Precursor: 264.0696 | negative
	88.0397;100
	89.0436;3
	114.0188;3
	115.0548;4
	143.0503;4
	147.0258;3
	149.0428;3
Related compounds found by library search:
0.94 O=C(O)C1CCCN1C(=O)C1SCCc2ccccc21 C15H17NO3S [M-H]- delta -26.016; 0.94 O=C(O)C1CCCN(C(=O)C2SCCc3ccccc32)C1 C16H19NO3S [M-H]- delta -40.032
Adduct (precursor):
[M-H]-
Monoisotopic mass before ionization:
265.0773
Formulas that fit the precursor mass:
C11H17F2NS2 (-0.6 ppm), C13H15NO3S (-1.5 ppm), C14H8FN5 (+1.9 ppm), C13H13ClFN3 (-5.0 ppm); 20 CHNOPSFCl formulas within 10 ppm
State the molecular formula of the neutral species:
C13H15NO3S
Key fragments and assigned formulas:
149.0428 C9H9S-, 143.0503 C10H7O-, 115.0548 C9H7-, 114.0188 C4H4NO3-, 88.0397 C3H6NO2-
SMILES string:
OC(=O)C(C)NC(=O)C1SCCc2ccccc21
Instrument:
Bruker timsTOF Pro 2
Which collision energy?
40 eV
Collision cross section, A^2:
164.3
